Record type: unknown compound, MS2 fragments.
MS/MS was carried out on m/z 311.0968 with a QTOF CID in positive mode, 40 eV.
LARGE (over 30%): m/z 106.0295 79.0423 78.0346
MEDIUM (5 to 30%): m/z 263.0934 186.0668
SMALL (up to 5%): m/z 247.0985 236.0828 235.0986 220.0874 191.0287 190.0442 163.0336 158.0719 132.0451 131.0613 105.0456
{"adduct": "[M+H]+", "formula": "C16H14N4OS", "smiles": "c1ccccc1-n1ncc(SC)c1NC(=O)c1cccnc1"}
